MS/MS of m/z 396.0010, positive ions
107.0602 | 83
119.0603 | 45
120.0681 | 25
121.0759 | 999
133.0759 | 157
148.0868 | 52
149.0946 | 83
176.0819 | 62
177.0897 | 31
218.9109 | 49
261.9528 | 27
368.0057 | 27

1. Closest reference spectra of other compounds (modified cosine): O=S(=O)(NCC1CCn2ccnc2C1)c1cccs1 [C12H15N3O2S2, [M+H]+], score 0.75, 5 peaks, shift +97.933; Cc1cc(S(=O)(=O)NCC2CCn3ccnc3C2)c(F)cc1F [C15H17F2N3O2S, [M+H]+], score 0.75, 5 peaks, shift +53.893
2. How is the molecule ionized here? [M+H]+
3. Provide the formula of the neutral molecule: C15H14BrN3O3S
4. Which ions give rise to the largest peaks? 218.9109 C6H4BrO2S+, 176.0819 C9H10N3O+, 149.0946 C8H11N3+, 148.0868 C8H10N3+, 133.0759 C8H9N2+, 121.0759 C7H9N2+, 119.0603 C7H7N2+, 107.0602 C6H7N2+
5. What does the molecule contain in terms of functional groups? lactam; sulfonamide; benzene ring; pyridine; piperazine; aryl bromide
6. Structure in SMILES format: O=C1CN(S(=O)(=O)c2ccc(Br)cc2)CCN1c1ccccn1
7. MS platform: Orbitrap ID-X
8. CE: NCE 45%
